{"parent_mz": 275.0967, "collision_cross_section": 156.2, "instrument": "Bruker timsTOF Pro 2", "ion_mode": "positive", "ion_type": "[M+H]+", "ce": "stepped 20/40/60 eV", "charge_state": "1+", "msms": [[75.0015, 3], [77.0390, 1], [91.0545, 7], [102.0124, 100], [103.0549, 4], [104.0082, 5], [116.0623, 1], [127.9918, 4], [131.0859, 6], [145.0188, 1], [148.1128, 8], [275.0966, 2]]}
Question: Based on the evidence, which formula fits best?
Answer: C13H14N4OS
Question: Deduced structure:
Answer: O=C(NCC1(c2ccccc2)CC1)Nc1nncs1
